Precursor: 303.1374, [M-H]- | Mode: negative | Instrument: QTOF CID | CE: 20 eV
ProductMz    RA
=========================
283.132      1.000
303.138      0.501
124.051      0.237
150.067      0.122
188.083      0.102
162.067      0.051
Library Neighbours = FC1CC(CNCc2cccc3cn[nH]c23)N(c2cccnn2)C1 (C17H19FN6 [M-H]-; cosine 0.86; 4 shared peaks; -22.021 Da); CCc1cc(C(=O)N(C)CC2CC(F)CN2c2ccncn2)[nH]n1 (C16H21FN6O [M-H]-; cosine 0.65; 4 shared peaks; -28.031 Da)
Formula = C14H17FN6O
Neutral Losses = FH (hydrogen fluoride) to 283.132
Name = N-{[(2S,4S)-4-fluoro-1-(pyridazin-3-yl)pyrrolidin-2-yl]methyl}-2-methyl-1H-imidazole-4-carboxamide
Smiles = n1ncccc1N1CC(F)CC1CNC(=O)c1c[nH]c(C)n1
